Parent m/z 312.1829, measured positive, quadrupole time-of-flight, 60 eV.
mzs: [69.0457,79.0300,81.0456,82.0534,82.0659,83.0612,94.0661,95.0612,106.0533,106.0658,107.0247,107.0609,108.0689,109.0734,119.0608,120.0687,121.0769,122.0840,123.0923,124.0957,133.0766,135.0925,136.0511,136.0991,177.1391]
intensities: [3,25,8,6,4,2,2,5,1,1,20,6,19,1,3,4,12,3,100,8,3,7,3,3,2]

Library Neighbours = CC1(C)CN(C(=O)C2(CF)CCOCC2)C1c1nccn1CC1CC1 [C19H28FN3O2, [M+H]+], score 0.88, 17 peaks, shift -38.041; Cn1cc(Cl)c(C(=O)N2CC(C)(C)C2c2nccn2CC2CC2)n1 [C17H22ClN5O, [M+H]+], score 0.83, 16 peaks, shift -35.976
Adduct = [M+H]+
Candidate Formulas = C17H21N5O (+3.3 ppm), C13H29NO5S (-3.3 ppm), C11H23F2N5O3 (-4.1 ppm), C12H27FN3O3P (-5.7 ppm), C16H25NO5 (+7.6 ppm); 19 CHNOPSFCl formulas within 10 ppm
Formula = C17H21N5O
Precursor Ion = C17H22N5O+
Fragments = 135.0925 C8H11N2+, 123.0923 C7H11N2+, 121.0769 C7H9N2+, 108.0689 C6H8N2+, 107.0247 C5H3N2O+, 82.0534 C4H6N2+, 81.0456 C4H5N2+, 79.0300 C4H3N2+
Smiles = CC1(C)CN(C(=O)c2cccnn2)C1c1nccn1CC1CC1
